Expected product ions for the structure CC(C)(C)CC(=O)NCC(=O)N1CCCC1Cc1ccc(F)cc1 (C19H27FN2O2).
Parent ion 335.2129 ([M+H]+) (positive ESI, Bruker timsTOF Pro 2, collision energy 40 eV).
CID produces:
99.082 : 87 (C6H11O+) / 109.046 : 227 (C7H6F+) / 135.062 : 62 (C9H8F+) / 163.093 : 122 (C11H12F+) / 180.119 : 1000 (C11H15FN+) / 192.119 : 21 (C12H15FN+) / 237.141 : 115 (C13H18FN2O+)
CCS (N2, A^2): 176.1
